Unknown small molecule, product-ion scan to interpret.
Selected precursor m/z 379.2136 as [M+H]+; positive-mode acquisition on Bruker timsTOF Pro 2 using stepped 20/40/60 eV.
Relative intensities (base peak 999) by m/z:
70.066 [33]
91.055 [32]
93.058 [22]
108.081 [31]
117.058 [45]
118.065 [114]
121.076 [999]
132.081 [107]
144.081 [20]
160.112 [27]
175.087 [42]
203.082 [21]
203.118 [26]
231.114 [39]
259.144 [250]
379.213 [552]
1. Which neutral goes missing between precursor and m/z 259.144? C7H8N2
2. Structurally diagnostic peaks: 70.066 = pyrrolinium (proline/pyrrolidine immonium)
3. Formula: C22H26N4O2
4. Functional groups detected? amide, lactam, aniline nitrogen, benzene ring, pyridine, pyrrolidine
5. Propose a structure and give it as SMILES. CN1C(=O)CC(C(=O)N2CCC(N(C)c3ccccc3)C2)C1c1cccnc1
6. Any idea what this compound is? rac-(4R,5R)-1-methyl-4-{3-[methyl(phenyl)amino]pyrrolidine-1-carbonyl}-5-(pyridin-3-yl)pyrrolidin-2-one
